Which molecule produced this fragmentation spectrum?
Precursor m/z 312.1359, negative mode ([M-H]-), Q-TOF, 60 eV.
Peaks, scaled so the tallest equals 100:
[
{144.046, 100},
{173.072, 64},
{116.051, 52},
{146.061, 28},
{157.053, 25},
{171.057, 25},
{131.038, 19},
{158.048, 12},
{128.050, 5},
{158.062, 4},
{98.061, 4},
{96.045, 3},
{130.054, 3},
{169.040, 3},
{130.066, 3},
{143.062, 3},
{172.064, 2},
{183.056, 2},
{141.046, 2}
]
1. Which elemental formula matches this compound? C17H19N3O3
2. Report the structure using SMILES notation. O=C(CN1CCCCC1=O)NCc1cc(=O)[nH]c2ccccc12
